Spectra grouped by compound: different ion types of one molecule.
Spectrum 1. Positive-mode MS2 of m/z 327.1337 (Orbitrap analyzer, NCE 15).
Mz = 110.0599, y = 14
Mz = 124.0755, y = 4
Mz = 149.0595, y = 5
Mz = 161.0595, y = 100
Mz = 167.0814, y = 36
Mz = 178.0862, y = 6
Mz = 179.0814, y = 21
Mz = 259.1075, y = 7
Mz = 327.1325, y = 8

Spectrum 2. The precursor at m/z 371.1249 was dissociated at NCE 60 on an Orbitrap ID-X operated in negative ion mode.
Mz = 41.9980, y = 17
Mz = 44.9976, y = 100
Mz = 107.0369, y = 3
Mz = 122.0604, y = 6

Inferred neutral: 326.1264 from 327.1337 as [M+H]+; 326.1267 from 371.1249 as [M+HCOO]-
What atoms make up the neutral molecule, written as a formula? C18H18N2O4. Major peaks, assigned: from the [M+H]+ precursor, 259.1075 C14H15N2O3+; 179.0814 C9H11N2O2+; 167.0814 C8H11N2O2+; 161.0595 C10H9O2+; 110.0599 C6H8NO+. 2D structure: COc1cccc(NC(=O)NCC(c2ccco2)c2ccco2)c1.
